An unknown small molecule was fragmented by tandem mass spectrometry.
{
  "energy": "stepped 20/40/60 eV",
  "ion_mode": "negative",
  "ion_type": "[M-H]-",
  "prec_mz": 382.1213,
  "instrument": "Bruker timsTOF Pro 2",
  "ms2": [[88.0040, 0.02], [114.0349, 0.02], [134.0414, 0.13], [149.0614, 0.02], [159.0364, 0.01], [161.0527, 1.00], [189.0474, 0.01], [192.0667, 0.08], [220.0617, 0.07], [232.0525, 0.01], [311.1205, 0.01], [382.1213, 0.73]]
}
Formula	C20H18FN3O4
Smiles	c1cc(F)c2ncc(NC(=O)C(=O)NC(CO)Cc3ccc(O)cc3)cc2c1
